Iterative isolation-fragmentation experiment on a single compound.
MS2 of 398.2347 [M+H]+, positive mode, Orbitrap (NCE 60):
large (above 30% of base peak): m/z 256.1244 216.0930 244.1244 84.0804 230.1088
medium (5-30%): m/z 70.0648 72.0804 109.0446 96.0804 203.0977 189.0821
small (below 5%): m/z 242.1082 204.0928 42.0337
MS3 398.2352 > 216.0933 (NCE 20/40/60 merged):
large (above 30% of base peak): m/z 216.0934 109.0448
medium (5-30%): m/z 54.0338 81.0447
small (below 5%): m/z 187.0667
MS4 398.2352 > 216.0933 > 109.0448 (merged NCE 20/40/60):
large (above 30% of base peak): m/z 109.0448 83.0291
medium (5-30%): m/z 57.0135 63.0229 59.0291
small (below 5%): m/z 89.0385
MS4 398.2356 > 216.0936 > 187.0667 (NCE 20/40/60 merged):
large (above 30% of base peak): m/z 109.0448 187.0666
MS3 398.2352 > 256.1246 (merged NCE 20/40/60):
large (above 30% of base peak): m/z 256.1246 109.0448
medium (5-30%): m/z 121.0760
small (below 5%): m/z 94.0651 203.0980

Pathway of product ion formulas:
C22H29FN5O+ -(C10H18N2O)-> C12H11FN3+ -(C5H5N3)-> C7H6F+
C22H29FN5O+ -(C10H18N2O)-> C12H11FN3+ -(CH3N)-> C11H8FN2+
C22H29FN5O+ -(C7H14N2O)-> C15H15FN3+
What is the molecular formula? C22H28FN5O. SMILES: O=C(CN1CCCN(c2ccnc(Cc3ccc(F)cc3)n2)CC1)N1CCCC1.
